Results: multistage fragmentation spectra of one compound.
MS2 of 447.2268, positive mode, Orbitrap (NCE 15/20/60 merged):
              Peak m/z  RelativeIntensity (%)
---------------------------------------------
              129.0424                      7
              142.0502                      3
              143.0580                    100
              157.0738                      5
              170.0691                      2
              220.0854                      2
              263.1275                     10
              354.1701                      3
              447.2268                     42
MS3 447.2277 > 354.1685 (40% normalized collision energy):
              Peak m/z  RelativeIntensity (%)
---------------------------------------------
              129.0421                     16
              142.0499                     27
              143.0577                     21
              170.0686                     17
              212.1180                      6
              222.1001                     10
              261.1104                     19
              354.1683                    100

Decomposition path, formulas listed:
C26H28N6Na+ -(C6H7N)-> C20H21N5Na+
Determine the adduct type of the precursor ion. [M+Na]+. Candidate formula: C26H28N6. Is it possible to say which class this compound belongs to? Organoheterocyclic compounds > Pyridines and derivatives > 2-pyridylmethylamines. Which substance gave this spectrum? TPEN. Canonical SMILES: c1ccc(CN(CCN(Cc2ccccn2)Cc2ccccn2)Cc2ccccn2)nc1.
